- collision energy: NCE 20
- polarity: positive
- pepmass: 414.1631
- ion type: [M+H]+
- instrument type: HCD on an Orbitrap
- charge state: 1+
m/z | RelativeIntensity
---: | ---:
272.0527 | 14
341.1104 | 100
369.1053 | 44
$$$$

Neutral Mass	413.1562
Candidate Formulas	C18H33Cl2NO3S (0.0 ppm), C19H22F3N3O4 (-1.0 ppm), C10H24F4N7O4P (-1.3 ppm), C12H27F4N5O2S2 (+3.9 ppm); 73 CHNOPSFCl formulas within 5 ppm
Formula	C19H22F3N3O4
Fragments	369.1053 C17H16F3N2O4+, 341.1104 C16H16F3N2O3+
Smiles	COCCN(CC(=O)N(C)C)C(=O)c1nc(-c2cccc(C(F)(F)F)c2)oc1C
